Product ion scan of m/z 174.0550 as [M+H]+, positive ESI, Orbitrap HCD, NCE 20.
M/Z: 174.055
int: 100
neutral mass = 173.0477
formula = C10H7NO2
smiles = O=C(O)c1cccc2ncccc12
name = Quinoline-5-carboxylic acid
